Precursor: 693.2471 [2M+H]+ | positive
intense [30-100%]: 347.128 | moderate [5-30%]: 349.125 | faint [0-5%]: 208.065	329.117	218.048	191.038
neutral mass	346.1197
formula	C17H19ClN4O2
name	N-{[2-chloro-6-(1H-imidazol-1-yl)phenyl]methyl}-7-oxoazepane-2-carboxamide
smiles	O=C1CCCCC(C(=O)NCc2c(Cl)cccc2-n2ccnc2)N1
instrument	Bruker timsTOF Pro 2
collision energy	stepped 20/40/60 eV
ccs	242.9
